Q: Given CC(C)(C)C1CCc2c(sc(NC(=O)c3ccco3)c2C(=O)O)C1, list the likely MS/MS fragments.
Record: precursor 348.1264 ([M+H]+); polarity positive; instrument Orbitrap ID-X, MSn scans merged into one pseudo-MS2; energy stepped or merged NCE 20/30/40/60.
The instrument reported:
57.070/52
95.013/1000
236.111/121
304.137/39
330.116/330
348.127/105
